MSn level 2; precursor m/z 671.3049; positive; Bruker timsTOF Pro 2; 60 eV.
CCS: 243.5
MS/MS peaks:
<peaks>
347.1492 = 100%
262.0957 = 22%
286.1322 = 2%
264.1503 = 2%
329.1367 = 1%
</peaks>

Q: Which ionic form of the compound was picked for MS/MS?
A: [2M+Na]+
Q: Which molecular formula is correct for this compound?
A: C18H20N4O2
Q: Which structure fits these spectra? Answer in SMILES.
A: NC(=O)CC1CN(C(=O)c2nn(-c3ccccc3)c3c2CCC3)C1
